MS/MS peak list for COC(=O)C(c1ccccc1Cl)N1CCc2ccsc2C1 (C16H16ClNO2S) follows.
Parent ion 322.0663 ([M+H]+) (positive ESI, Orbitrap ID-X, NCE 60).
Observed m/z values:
<mz>45.033 91.054 105.033 125.015 152.026 154.042 155.026 183.021 184.052</mz>
<intensity>13 4 3 32 30 4 100 14 10</intensity>
